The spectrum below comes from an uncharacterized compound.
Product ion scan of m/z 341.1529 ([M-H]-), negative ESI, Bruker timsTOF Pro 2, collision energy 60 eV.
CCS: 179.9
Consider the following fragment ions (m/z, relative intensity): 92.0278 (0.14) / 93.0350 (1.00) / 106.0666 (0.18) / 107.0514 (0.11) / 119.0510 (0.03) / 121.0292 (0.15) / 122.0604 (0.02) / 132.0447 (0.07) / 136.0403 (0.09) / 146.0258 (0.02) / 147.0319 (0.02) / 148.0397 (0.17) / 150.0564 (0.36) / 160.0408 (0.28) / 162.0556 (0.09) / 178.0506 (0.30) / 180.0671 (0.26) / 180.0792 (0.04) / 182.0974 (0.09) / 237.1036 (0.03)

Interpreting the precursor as [M-H]- gives M = 341.1529 + 1.0073, i.e. 342.1602 Da.
Tolerance 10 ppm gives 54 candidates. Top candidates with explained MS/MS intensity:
C16H23FN2O5 +3.1 ppm, 97%
C14H20F2N6O2 -4.1 ppm, 100%
C12H22N8O2S +4.5 ppm, 100%
C15H24FN4O2P -5.6 ppm, 99%
C19H22N2O4 +6.5 ppm, 100%
Equal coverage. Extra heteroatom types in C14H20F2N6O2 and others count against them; C19H22N2O4 stands (+6.5 ppm, RDBE 10).
Key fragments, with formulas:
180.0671 C9H10NO3-, loss of C10H11NO
178.0506 C9H8NO3-, loss of C10H13NO
160.0408 C9H6NO2-, loss of C10H15NO2
150.0564 C8H8NO2-, loss of C11H13NO2
93.0350 C6H5O-, loss of C13H16N2O3
Match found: C19H22N2O4 / Cc1cccc(NC(=O)C(C)Oc2cccc(C(=O)NCCO)c2)c1
